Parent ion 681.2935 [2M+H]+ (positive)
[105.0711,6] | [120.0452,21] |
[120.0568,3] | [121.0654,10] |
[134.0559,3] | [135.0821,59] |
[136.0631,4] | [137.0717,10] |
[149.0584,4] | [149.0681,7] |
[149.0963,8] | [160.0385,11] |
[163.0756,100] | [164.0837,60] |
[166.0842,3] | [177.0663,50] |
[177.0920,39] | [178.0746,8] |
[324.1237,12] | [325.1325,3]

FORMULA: C19H20N2O4
FRAGMENTS: 324.1237 C19H18NO4+, 177.0920 C11H13O2+, 177.0663 C9H9N2O2+, 163.0756 C10H11O2+, 137.0717 C7H9N2O+, 135.0821 C9H11O+, 121.0654 C8H9O+, 120.0452 C7H6NO+
SMILES: C=CCc1cc(OC)ccc1OCC(=O)Nc1ccc(C(N)=O)cc1
INSTRUMENT: Bruker timsTOF Pro 2
COLLISION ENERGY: 60 eV
CCS: 254.6
